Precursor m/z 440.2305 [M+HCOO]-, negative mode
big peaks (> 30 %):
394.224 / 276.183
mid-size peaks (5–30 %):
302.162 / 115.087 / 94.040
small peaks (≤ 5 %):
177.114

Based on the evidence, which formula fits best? C22H29N5O2. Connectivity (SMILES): CCCC(NC(=O)Cc1ccccc1)C(=O)NC1CCCN(c2ncccn2)C1. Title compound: 2-(2-phenylacetamido)-N-[1-(pyrimidin-2-yl)piperidin-3-yl]pentanamide. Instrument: Bruker timsTOF Pro 2. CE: stepped 20/40/60 eV. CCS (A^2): 210.5.
